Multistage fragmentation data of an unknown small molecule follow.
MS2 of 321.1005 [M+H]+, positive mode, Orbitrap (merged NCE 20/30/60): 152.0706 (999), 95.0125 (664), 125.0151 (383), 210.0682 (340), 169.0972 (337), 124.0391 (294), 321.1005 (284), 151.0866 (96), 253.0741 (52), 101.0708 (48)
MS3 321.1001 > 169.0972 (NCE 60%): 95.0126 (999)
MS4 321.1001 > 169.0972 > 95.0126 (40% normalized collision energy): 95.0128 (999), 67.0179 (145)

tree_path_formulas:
C16H18ClN2O3+ -(C8H5ClO)-> C8H13N2O2+ -(C3H10N2)-> C5H3O2+
{"formula": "C16H17ClN2O3", "smiles": "O=C(Cc1ccc(Cl)cc1)NCCCNC(=O)c1ccco1"}
